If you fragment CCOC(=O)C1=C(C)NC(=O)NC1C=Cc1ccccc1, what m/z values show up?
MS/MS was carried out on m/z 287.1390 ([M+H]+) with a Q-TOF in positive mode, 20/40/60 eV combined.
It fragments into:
BIG PEAKS (above 30% of base peak) at m/z 128.0622,129.0698,198.0918.
MID-SIZE PEAKS (5-30%) at m/z 77.0388,115.0545,127.0547,152.0621,153.0693,155.0799,157.0652,168.0810,170.0966,196.0765,224.0713,241.0972,244.1337.
